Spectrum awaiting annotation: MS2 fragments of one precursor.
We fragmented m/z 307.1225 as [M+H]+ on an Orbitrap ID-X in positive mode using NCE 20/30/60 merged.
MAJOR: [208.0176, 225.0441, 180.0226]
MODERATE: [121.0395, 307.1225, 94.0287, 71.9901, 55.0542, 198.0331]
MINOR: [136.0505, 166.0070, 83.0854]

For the [M+H]+ case the neutral comes to 307.1225 - 1.0073 = 306.1152 Da.
22 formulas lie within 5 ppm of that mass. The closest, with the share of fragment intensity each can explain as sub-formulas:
C8H17F3N4O5 +0.4 ppm, 83%
C14H18N4O2S +0.6 ppm, 100%
C14H15F5N2 -1.0 ppm, 63%
C13H20ClFN2O3 +1.9 ppm, 88%
m/z 71.9901: C2H2NS+ (C14H18N4O2S); unassigned (C13H20ClFN2O3).
best_formula=C14H18N4O2S ppm_error=+0.6 rdbe=8
Peak-by-peak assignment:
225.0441 C8H9N4O2S+, loss of C6H10
208.0176 C8H6N3O2S+, loss of C6H13N
180.0226 C7H6N3OS+, loss of C7H13NO
71.9901 C2H2NS+, loss of C12H17N3O2
55.0542 C4H7+, loss of C10H12N4O2S
Fragment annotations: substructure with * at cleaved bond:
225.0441 *n1c(SCC(N)=O)nnc1-c1ccco1
208.0176 *C(=O)CSc1nnc(-c2ccco2)n1*
180.0226 *CSc1nnc(-c2ccco2)n1*
The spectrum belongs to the C14H18N4O2S compound NC(=O)CSc1nnc(-c2ccco2)n1C1CCCCC1.
